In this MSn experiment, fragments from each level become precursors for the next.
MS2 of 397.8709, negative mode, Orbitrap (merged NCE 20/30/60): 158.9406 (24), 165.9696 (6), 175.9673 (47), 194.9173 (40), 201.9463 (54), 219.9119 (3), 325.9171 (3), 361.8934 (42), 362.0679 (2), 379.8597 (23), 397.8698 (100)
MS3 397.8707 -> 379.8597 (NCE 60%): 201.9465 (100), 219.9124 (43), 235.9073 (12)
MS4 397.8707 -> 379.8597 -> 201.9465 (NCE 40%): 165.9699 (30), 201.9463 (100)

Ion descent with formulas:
C13H5Cl5NO3- -(H2O)-> C13H3Cl5NO2- -(C6HCl3)-> C7H2Cl2NO2-
{"adduct": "[M-H]-", "formula": "C13H6Cl5NO3", "class": "Benzenoids > Benzene and substituted derivatives > Anilides", "smiles": "O=C(Nc1cc(Cl)cc(Cl)c1O)c1c(O)c(Cl)cc(Cl)c1Cl", "name": "Oxyclozanide"}
